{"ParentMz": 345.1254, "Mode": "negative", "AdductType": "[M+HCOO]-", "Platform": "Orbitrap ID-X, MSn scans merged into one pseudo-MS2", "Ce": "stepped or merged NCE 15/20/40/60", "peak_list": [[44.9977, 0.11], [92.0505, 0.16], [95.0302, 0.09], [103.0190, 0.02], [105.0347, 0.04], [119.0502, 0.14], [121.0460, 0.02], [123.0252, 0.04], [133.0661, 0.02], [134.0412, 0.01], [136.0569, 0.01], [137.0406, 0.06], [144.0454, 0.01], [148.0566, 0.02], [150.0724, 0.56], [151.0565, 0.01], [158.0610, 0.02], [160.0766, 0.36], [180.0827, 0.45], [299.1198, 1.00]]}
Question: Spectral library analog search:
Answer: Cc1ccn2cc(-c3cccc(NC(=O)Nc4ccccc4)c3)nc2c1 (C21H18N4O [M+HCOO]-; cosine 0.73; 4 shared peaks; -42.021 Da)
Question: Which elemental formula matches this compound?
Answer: C17H17FN2O2
Question: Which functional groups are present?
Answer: urea, benzene ring, morpholine, aryl fluoride
Question: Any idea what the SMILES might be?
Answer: O=C(Nc1ccccc1)N1CCOC(c2ccc(F)cc2)C1
